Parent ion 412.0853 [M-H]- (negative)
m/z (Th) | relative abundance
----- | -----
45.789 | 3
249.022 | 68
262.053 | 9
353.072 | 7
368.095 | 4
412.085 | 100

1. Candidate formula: C21H19NO6S
2. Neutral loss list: CO2 (carbon dioxide) to 368.095
3. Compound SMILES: COc1ccccc1Oc1ccc(S(=O)(=O)NCc2ccc(C(=O)O)cc2)cc1
4. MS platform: Orbitrap ID-X
5. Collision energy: NCE 20
